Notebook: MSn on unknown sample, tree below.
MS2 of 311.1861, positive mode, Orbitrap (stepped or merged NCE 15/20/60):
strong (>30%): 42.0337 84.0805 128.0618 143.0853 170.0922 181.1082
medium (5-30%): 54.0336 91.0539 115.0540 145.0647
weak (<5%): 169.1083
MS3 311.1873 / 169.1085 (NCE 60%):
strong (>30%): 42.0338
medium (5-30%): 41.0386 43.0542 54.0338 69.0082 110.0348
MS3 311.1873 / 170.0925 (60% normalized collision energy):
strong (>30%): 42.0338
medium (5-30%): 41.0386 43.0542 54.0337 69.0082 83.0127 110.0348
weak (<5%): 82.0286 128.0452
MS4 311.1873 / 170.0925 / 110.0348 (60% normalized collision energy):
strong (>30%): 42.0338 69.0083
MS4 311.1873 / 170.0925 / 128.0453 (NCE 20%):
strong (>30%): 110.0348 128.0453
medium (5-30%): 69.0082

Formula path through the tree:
C18H23N4O+, minus C11H10 gives C7H13N4O+
{"adduct": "[M+H]+", "formula": "C18H22N4O", "smiles": "Cc1c(C(=O)N2CC=C(c3ccccc3)CC2)nnn1C(C)C"}
